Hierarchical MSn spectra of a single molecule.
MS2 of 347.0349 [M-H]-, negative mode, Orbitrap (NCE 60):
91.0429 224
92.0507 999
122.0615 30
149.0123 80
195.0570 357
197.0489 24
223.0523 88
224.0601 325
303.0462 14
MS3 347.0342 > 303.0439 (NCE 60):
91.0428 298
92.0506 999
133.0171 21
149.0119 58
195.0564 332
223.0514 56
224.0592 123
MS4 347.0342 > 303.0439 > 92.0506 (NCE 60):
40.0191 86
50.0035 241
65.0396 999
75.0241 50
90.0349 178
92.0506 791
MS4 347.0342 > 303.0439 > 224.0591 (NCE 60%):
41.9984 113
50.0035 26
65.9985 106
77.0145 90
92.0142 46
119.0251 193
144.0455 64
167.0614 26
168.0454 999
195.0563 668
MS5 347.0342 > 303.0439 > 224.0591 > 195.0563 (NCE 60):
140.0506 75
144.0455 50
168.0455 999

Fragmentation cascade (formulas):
C15H11N2O6S- -(CO2)-> C14H11N2O4S- -(C8H5NO4S)-> C6H6N-
Deduce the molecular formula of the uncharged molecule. C15H12N2O6S
Report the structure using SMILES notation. Cn1c(=O)oc2cc(S(=O)(=O)Nc3ccccc3C(=O)O)ccc21
